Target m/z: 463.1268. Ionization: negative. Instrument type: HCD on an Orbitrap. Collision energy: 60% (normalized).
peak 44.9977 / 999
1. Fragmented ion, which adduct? [M+HCOO]-
2. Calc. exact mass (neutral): 418.1286
3. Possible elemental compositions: C17H21F3N4O3S (-0.1 ppm), C15H24ClN6O4P (+0.2 ppm), C14H28ClFN4O3S2 (+2.5 ppm), C20H29ClFO2PS (-3.0 ppm), C13H24ClFN4O8 (+4.6 ppm); 100 CHNOPSFCl formulas within 5 ppm
4. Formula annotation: C17H21F3N4O3S
5. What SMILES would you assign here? Cn1c(C2CCN(S(C)(=O)=O)CC2)nn(Cc2cccc(C(F)(F)F)c2)c1=O
